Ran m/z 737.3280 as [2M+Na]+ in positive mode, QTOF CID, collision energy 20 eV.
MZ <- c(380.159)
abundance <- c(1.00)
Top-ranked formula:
C19H23N3O4
